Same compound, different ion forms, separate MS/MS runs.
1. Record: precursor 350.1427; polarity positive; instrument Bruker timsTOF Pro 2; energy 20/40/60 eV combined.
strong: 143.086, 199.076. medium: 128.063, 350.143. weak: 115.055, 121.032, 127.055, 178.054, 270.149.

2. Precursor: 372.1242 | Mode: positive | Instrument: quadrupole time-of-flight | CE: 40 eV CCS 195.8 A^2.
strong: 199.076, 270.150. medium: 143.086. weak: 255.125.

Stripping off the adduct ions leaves 349.1354 from 350.1427 as [M+H]+; 349.1350 from 372.1242 as [M+Na]+.
Empirical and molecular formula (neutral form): C18H23NO4S
What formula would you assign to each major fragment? from the [M+Na]+ precursor, 270.150 C17H20NO2+, 143.086 C11H11+
Proposed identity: 5-(4-ethylphenyl)-N-(1-methanesulfonylpropan-2-yl)-N-methylfuran-2-carboxamide
Can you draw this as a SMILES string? c1(C(=O)N(C)C(C)CS(C)(=O)=O)ccc(-c2ccc(CC)cc2)o1
